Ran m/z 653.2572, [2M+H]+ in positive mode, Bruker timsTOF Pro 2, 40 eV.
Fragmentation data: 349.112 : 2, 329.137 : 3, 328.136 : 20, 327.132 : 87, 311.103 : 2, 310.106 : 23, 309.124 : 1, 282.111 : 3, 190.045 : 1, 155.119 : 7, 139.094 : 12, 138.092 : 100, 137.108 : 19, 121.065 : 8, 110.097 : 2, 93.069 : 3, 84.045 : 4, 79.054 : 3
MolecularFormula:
C16H17F3N2O2
Predicted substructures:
amide; lactam; benzene ring; aryl fluoride
Best-matching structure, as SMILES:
O=C(Cc1cc(F)c(F)cc1F)NC1CCC(=O)NC1C1CC1
Substance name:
N-[(2S,3R)-2-cyclopropyl-6-oxopiperidin-3-yl]-2-(2,4,5-trifluorophenyl)acetamide
